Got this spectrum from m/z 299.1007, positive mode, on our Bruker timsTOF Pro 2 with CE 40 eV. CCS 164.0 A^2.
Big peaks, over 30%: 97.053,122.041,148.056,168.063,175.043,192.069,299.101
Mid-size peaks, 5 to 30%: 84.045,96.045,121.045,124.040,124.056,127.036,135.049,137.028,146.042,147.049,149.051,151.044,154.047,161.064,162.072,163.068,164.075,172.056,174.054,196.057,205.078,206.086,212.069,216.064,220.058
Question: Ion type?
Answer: [M+H]+
Question: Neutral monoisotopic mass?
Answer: 298.0929
Question: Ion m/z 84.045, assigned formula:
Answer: C4H6NO+
Question: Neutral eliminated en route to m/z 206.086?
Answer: C3H3F2O
Question: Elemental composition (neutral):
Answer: C14H13F3N2O2
Question: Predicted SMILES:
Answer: Cc1nc(C)c(C(=O)N(CC(F)F)c2ccc(F)cc2)o1
